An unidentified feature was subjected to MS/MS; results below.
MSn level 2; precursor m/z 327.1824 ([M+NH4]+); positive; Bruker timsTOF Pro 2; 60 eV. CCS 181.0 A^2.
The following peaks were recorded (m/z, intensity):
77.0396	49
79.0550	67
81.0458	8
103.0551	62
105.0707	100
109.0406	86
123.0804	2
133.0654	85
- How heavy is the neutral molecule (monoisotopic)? 309.1477
- For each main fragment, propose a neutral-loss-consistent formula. 133.0654 C9H9O+; 105.0707 C8H9+; 103.0551 C8H7+; 79.0550 C6H7+; 77.0396 C6H5+
- What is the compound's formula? C18H19N3O2
- Proper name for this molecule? 3-[4-(1,3-dimethyl-1H-pyrrole-2-carbonyl)morpholin-2-yl]benzonitrile
- Output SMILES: Cc1ccn(C)c1C(=O)N1CCOC(c2cccc(C#N)c2)C1
